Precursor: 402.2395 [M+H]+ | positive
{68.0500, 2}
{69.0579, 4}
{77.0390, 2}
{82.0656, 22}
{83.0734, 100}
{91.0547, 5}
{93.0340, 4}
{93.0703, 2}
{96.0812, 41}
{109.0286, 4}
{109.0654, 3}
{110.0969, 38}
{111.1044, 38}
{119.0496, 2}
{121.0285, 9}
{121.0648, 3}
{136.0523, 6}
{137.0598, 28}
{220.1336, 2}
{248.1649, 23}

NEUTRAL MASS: 401.2315
CANDIDATE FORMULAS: C15H37ClN5O3P (-0.1 ppm), C22H31N3O4 (+1.9 ppm), C25H30F3N (-2.0 ppm), C20H28FN7O (-4.3 ppm); 58 CHNOPSFCl formulas within 10 ppm
FORMULA: C22H31N3O4
PRECURSOR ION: C22H32N3O4+
FRAGMENTS: 111.1044 C7H13N+, 96.0812 C6H10N+, 83.0734 C5H9N+
SMILES: CCOc1ccccc1OCCN1CCCCC1c1nnc(C2CCOCC2)o1
INSTRUMENT: Bruker timsTOF Pro 2
COLLISION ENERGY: 60 eV
CCS: 199.2
